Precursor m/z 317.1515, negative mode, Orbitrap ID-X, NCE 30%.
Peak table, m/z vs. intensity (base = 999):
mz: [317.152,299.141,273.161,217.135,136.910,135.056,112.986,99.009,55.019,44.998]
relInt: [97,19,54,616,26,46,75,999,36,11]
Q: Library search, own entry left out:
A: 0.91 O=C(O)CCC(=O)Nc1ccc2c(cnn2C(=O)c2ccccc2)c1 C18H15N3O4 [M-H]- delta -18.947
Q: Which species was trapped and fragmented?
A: [M-H]-
Q: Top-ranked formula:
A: C17H22N2O4
Q: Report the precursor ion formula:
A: C17H21N2O4-
Q: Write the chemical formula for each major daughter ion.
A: 273.161 C16H21N2O2-; 217.135 C13H17N2O-; 135.056 C7H7N2O-; 99.009 C4H3O3-; 55.019 C3H3O-
Q: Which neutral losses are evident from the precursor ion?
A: CO2 (carbon dioxide) to 273.161
Q: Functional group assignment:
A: carboxylic acid; amide; benzene ring
Q: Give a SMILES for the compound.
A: OC(=O)CCC(=O)Nc1ccccc1C(=O)N1CCCCCC1
